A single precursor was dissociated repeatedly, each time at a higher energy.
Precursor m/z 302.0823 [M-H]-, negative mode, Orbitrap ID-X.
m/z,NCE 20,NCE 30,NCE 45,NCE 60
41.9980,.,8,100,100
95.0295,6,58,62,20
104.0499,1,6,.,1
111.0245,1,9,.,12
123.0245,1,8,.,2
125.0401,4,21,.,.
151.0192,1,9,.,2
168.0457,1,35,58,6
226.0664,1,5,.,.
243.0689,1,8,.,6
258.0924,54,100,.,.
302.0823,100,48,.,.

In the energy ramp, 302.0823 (C16H13FNO4-) starts as the base peak and 41.9980 (CNO-) ends as it.
1. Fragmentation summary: 258.0924 C15H13FNO2-; 41.9980 CNO-
2. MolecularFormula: C16H14FNO4
3. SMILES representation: COc1ccc(F)cc1C(=O)NCc1ccc(C(=O)O)cc1
